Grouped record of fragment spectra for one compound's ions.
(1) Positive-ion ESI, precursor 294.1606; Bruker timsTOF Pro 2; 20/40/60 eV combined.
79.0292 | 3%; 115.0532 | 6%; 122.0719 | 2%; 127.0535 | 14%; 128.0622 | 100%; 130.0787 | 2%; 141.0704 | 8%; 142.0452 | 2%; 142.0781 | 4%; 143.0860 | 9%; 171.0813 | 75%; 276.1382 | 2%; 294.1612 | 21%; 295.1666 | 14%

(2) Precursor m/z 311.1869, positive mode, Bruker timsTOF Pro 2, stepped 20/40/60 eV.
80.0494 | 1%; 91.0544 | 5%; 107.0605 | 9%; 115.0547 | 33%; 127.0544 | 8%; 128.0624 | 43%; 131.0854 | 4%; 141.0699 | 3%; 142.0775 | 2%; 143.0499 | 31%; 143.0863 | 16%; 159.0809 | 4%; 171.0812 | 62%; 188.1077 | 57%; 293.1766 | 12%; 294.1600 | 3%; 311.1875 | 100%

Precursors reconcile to 310.1799 from 294.1606 as [M+H-NH3]+; 310.1796 from 311.1869 as [M+H]+.
- Which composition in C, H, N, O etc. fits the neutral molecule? C18H22N4O
- Can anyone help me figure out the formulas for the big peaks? from the [M+H]+ precursor, 188.1077 C12H14NO+; 171.0812 C12H11O+; 143.0499 C10H7O+; 128.0624 C10H8+; 115.0547 C9H7+
- Structural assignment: NCC1CCCc2ccc(C(=O)NCc3cc(N)ccn3)cc21
